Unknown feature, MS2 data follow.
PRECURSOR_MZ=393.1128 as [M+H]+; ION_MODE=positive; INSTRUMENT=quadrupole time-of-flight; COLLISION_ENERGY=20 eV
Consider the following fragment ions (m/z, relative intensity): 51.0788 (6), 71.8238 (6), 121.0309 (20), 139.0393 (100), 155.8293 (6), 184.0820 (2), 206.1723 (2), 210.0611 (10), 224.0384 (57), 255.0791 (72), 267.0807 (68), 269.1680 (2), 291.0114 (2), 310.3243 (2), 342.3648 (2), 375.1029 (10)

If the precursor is [M+H]+, then M = 393.1128 - 1.0073 = 392.1055 Da.
Accurate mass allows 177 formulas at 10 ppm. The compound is C18H20N2O6S (+3.4 ppm, 10 rings plus double bonds).
How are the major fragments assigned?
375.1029 C18H19N2O5S+, loss of water (H2O)
267.0807 C12H15N2O3S+, loss of C6H6O3
255.0791 C11H15N2O3S+, loss of C7H6O3
224.0384 C10H10NO3S+, loss of C8H11NO3
139.0393 C7H7O3+, loss of C11H14N2O3S
Fragment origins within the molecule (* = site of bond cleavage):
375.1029 *C(=O)c1cc(CN(C)C(=O)c2cccc(N3CCCS3(=O)=O)c2)oc1C
267.0807 *CN(C)C(=O)c1cccc(N2CCCS2(=O)=O)c1
255.0791 *N(C)C(=O)c1cccc(N2CCCS2(=O)=O)c1
224.0384 *C(=O)c1cccc(N2CCCS2(=O)=O)c1
Best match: Cc1oc(CN(C)C(=O)c2cccc(N3CCCS3(=O)=O)c2)cc1C(=O)O [C18H20N2O6S]
